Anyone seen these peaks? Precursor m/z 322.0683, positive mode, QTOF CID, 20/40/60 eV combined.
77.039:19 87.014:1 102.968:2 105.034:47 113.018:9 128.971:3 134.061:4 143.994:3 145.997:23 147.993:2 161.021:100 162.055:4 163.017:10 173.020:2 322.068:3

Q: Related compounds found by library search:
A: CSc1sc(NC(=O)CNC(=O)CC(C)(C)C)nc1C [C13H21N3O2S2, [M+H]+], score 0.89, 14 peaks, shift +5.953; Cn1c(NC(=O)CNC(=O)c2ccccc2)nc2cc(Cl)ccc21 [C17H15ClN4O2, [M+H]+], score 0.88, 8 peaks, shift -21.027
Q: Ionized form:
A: [M+H]+
Q: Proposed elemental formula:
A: C14H15N3O2S2
Q: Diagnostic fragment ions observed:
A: 105.034 = benzoyl, 77.039 = phenyl
Q: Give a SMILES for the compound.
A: CSc1sc(NC(=O)CNC(=O)c2ccccc2)nc1C
